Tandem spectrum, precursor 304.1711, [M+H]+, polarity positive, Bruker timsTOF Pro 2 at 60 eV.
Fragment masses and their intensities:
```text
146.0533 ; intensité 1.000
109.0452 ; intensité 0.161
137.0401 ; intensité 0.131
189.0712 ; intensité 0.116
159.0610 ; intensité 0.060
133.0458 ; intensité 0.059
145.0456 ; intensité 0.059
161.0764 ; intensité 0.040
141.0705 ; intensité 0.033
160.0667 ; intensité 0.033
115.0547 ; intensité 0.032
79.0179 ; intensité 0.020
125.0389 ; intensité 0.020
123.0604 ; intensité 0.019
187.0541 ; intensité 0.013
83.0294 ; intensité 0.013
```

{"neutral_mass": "303.1635", "precursor_ion": "C18H23FNO2+", "fragments": "189.0712 C12H10FO+, 161.0764 C11H10F+, 159.0610 C11H8F+, 146.0533 C10H7F+, 145.0456 C10H6F+, 133.0458 C9H6F+, 109.0452 C7H6F+", "diagnostic_ions": "109.0452 = fluorobenzyl", "formula": "C18H22FNO2", "rdbe": "8", "groups": "alcohol, tertiary amine, benzene ring, pyrrolidine, furan, aryl fluoride", "smiles": "Cc1cc(F)ccc1-c1ccc(CN2CC(C)C(CO)C2)o1", "name": "[(3S,4S)-1-{[5-(4-fluoro-2-methylphenyl)furan-2-yl]methyl}-4-methylpyrrolidin-3-yl]methanol"}
